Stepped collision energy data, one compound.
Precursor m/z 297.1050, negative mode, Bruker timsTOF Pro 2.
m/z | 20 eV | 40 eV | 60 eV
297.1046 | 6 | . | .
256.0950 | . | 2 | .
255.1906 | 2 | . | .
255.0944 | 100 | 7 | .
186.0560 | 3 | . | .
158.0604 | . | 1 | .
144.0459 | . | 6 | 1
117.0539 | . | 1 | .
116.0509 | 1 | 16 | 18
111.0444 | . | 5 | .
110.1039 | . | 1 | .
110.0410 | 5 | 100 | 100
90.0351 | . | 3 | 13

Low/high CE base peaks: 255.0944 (C15H12FN2O-) / 110.0410 (C6H5FN-).
Question: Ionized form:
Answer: [M-H]-
Question: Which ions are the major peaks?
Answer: 255.0944 C15H12FN2O-, 116.0509 C8H6N-, 110.0410 C6H5FN-, 90.0351 C6H4N-
Question: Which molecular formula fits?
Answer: C17H15FN2O2
Question: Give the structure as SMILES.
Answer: c1(F)ccc(NC(=O)C2Cc3ccccc3N2C(C)=O)cc1
Question: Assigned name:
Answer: (2R)-1-acetyl-N-(4-fluorophenyl)-2,3-dihydro-1H-indole-2-carboxamide
